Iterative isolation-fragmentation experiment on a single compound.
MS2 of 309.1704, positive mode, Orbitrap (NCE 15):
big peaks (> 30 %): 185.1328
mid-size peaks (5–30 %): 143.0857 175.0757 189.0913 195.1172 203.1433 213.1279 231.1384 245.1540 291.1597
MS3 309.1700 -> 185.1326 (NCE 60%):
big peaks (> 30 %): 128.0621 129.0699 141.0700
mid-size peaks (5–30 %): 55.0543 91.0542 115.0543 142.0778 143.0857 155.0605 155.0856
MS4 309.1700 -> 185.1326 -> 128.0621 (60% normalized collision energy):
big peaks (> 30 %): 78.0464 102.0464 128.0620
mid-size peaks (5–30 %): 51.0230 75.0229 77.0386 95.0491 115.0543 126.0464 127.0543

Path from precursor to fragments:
C17H25O5+ -(C3H8O5)-> C14H17+ -(C4H9)-> C10H8+
{"adduct": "[M+H]+", "formula": "C17H24O5", "np_class": "Terpenoids / Sesquiterpenoids", "smiles": "C=C1C(=O)OC2CC(C)=C(C(C)CCCOC(C)=O)C(O)C12", "name": "Inulicin", "main_family": "Asteraceae"}
